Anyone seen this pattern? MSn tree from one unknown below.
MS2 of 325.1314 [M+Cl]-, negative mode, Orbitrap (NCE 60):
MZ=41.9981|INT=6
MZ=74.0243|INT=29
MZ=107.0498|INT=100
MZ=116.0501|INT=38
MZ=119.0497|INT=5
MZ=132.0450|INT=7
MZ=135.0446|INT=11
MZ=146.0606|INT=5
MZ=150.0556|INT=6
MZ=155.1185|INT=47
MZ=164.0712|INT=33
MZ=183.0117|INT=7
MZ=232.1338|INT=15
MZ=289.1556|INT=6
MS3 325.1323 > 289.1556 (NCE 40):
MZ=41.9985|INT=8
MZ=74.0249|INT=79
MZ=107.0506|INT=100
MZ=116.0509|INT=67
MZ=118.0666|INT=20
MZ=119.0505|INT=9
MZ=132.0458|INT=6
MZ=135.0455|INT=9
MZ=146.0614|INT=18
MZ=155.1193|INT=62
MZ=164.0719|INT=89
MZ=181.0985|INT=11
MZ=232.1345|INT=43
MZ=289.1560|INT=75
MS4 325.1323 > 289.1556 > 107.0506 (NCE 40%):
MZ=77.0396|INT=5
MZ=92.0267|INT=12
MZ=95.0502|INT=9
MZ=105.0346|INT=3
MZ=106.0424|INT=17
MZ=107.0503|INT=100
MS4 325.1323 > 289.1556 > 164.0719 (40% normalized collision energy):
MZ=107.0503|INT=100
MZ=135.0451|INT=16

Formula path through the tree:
C16H22ClN2O3- -(ClH)-> C16H21N2O3- -(C9H14N2O2)-> C7H7O-
C16H22ClN2O3- -(ClH)-> C16H21N2O3- -(C7H11NO)-> C9H10NO2-
FORMULA: C16H22N2O3
SMILES: N(C(=O)CNC(=O)c1cc(C)ccc1O)C1CCCCC1
